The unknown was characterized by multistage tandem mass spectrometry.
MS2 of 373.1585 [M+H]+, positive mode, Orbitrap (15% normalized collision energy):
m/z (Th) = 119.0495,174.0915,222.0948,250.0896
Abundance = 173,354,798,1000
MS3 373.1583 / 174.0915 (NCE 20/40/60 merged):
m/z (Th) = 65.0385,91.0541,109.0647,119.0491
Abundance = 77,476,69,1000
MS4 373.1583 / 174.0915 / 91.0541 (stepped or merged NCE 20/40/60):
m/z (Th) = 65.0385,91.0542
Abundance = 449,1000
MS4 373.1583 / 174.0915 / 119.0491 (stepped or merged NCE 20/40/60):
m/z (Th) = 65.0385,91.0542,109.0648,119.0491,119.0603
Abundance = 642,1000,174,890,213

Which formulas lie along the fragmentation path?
C20H25N2O3S+, minus C9H13NO2S gives C11H12NO+, minus C4H5NO gives C7H7+
C20H25N2O3S+, minus C9H13NO2S gives C11H12NO+, minus C3H5N gives C8H7O+
{"formula": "C20H24N2O3S", "smiles": "C(CSC)C(NC(=O)c1ccc(C)cc1)C(=O)Nc1ccc(OC)cc1"}
